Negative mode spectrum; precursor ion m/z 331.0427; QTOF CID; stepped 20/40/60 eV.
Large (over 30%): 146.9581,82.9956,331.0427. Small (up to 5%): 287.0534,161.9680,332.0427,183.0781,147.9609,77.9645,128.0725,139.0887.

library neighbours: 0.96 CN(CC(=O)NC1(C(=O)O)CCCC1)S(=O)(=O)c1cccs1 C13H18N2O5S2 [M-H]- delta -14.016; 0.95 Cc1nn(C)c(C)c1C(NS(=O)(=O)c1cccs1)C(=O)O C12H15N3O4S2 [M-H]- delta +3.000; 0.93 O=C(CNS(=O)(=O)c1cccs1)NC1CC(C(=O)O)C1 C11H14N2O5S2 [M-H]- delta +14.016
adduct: [M-H]-
formula: C12H16N2O5S2
fragments: 287.0534 C11H15N2O3S2-; 161.9680 C4H4NO2S2-; 146.9581 C4H3O2S2-; 82.9956 C4H3S-
smiles: O=C(O)C1CCN(C(=O)CNS(=O)(=O)c2cccs2)CC1
name: 1-[2-(thiophene-2-sulfonamido)acetyl]piperidine-4-carboxylic acid
